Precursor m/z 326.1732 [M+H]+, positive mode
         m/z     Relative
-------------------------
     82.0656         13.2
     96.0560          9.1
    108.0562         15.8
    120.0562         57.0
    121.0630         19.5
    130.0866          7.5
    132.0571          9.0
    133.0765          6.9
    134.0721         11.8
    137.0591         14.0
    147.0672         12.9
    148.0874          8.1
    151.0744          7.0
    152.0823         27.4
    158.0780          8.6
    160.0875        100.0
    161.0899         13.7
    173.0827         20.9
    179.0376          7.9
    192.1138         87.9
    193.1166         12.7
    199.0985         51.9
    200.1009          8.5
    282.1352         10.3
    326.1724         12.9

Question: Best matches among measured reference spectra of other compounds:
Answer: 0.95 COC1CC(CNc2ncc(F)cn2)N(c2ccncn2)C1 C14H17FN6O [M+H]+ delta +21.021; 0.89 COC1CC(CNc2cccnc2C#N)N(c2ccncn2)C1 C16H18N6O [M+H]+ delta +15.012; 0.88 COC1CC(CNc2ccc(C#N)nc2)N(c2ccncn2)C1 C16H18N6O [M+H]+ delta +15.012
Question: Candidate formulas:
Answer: C16H19N7O (+2.5 ppm), C21H21F2N (+5.3 ppm), C15H26F3NOS (-8.6 ppm); 33 CHNOPSFCl formulas within 10 ppm
Question: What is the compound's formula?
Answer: C16H19N7O
Question: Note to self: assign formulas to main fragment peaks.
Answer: 192.1138 C10H14N3O+; 160.0875 C9H10N3+; 120.0562 C6H6N3+
Question: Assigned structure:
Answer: COC1CC(CNc2nc(C)cc(C#N)n2)N(c2ccncn2)C1
Question: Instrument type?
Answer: Bruker timsTOF Pro 2
Question: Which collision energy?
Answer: 40 eV
Question: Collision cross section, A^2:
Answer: 177.1
